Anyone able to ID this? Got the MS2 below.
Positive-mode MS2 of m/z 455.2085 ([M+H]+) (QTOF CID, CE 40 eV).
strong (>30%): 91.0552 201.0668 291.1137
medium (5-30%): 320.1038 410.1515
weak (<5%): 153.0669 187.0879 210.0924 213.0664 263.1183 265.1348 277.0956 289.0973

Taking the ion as [M+H]+, the neutral mass is 455.2085 - 1.0073 = 454.2012 Da.
193 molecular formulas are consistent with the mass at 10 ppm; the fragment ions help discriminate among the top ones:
C20H26N10OS +0.1 ppm, 100%
C24H27FN4O4 -0.9 ppm, 100%
C18H28FN8O3P +1.4 ppm, 100%
C27H26N4O3 +1.6 ppm, 100%
C25H31N2O4P -2.0 ppm, 100%
Coverage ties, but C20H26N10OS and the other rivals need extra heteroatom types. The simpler C27H26N4O3 is right (+1.6 ppm; RDBE 17).
Which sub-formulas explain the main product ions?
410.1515 C25H20N3O3+, loss of dimethylamine or ethylamine (C2H7N)
320.1038 C18H14N3O3+, loss of C9H13N
291.1137 C18H15N2O2+, loss of C9H12N2O
265.1348 C17H17N2O+, loss of C10H10N2O2
263.1183 C17H15N2O+, loss of C10H12N2O2
201.0668 C11H9N2O2+, loss of C16H18N2O
91.0552 C7H7+, loss of C20H20N4O3; benzyl/tropylium
Correct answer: CCNC(=O)c1cccc(NC(=O)c2cn(Cc3ccccc3)nc2-c2cccc(OC)c2)c1 with formula C27H26N4O3
